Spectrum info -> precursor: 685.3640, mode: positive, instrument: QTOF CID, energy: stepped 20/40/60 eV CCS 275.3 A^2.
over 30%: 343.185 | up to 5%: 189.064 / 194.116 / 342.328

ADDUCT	[2M+H]+
FORMULA	C15H21F3N6
SMILES	Cc1nnc2ccc(NCCC3CCN(CC(F)(F)F)CC3)nn12
